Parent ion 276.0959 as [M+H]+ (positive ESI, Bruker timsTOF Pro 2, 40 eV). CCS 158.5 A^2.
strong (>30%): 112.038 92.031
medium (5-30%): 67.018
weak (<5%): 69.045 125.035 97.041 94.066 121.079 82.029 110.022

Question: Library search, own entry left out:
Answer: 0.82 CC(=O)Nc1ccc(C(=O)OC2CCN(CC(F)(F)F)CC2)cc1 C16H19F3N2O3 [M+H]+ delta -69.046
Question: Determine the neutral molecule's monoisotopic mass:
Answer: 275.0882
Question: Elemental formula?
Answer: C11H12F3N3O2
Question: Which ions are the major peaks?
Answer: 112.038 C3H5F3N+, 92.031 C3H4F2N+, 67.018 C4H3O+
Question: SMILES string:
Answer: C#CCCN(CC(F)(F)F)C(=O)Nc1conc1C
